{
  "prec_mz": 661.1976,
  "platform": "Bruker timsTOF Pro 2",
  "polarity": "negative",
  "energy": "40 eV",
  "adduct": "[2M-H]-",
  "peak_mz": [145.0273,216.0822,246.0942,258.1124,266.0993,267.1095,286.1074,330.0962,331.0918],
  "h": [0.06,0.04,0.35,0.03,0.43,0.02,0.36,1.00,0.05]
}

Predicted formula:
C15H16F3NO4
Identify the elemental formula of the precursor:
C30H31F6N2O8-
Inferred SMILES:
O=C(O)CN(C(=O)c1cccc(C(F)(F)F)c1)C1CCOCC1
